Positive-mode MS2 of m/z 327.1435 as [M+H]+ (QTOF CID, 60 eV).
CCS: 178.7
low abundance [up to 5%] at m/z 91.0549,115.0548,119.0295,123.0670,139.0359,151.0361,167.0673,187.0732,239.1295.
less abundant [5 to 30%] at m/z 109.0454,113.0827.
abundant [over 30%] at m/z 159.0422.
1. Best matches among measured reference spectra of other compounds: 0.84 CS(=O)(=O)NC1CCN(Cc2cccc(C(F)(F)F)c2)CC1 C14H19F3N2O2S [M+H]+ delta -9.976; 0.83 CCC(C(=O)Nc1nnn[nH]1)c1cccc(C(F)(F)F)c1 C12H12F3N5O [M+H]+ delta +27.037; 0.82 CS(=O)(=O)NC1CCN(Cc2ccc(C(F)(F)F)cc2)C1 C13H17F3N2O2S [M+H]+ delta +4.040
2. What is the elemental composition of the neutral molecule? C15H17F3N4O
3. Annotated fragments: 239.1295 C14H15N4+; 187.0732 C10H10F3+; 113.0827 C4H9N4+
4. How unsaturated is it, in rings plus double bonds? 8
5. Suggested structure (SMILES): Cc1nc(NC(=O)C(C)(C)c2cccc(C(F)(F)F)c2)nn1C
